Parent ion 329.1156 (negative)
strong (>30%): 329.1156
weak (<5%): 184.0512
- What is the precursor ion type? [M-H]-
- Candidate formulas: C18H14N6O (-0.1 ppm), C18H22N2S2 (+1.3 ppm), C15H20F2N2O2S (+4.6 ppm); 30 CHNOPSFCl formulas within 5 ppm
- Write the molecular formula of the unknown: C18H14N6O
- PRECURSOR_FORMULA: C18H13N6O-
- IHD? 15
- SMILES: c1nncn1-c1ccc(C(=O)Nc2ccc(-n3ccnc3)cc2)cc1
- Which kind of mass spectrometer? Orbitrap ID-X
- Energy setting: NCE 20%
